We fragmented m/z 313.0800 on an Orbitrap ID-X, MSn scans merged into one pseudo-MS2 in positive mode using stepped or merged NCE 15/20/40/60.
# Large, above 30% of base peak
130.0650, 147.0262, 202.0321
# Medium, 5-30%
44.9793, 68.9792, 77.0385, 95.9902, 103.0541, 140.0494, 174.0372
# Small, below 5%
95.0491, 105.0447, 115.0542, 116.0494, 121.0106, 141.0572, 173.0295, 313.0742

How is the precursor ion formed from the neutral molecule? [M+H]+
Molecular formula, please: C17H13FN2OS
Identify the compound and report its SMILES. Nc1sc(-c2ccccc2)cc1C(=O)Nc1ccc(F)cc1
